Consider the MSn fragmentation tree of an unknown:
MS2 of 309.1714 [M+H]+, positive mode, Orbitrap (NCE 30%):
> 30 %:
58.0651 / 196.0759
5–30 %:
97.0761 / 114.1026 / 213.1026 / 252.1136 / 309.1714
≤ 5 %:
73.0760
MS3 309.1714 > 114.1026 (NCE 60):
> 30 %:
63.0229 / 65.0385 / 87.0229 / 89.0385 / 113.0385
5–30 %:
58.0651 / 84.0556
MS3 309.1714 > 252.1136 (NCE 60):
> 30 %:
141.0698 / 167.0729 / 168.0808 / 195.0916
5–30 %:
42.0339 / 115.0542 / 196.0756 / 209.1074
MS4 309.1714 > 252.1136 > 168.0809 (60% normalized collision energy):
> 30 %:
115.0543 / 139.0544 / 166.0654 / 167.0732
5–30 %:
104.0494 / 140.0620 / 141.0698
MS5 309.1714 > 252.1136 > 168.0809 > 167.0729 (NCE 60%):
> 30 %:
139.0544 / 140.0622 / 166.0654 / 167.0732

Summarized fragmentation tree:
C18H21N4O+ -(C13H9NO)-> C5H12N3+
C18H21N4O+ -(C3H7N)-> C15H14N3O+ -(C3H4N2O)-> C12H10N+ -(H)-> C12H9N+
{"formula": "C18H20N4O", "smiles": "CNC(C)Cc1noc(-c2ccc(-c3ccccc3)nc2C)n1"}
